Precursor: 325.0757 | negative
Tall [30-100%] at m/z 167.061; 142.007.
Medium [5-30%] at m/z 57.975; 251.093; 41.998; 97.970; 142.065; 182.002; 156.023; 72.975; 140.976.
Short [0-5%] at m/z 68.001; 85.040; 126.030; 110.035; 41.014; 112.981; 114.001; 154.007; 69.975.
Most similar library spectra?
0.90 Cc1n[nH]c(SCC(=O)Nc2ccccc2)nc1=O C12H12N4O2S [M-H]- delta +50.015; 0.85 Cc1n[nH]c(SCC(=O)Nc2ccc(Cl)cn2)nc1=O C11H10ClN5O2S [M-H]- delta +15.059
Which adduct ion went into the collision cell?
[M-H]-
Enter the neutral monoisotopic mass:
326.0837
Predicted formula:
C16H14N4O2S
What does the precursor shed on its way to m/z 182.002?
C10H9N
Q: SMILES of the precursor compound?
Cc1n[nH]c(SCC(=O)Nc2ccc3ccccc3c2)nc1=O
Which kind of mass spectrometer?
Orbitrap ID-X
Energy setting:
NCE 60
